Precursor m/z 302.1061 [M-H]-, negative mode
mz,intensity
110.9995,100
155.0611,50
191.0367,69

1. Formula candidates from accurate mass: C16H18ClN3O (-1.5 ppm), C11H15F2N5O3 (-3.0 ppm), C14H19F2NO2S (+9.6 ppm); 35 CHNOPSFCl formulas within 10 ppm
2. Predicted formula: C16H18ClN3O
3. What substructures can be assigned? amide, benzene ring, imidazole, aryl chloride
4. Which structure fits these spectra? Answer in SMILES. C=CCCC(=O)NCC(c1ccc(Cl)cc1)n1ccnc1
5. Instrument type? Bruker timsTOF Pro 2
6. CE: 40 eV
7. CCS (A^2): 173.9
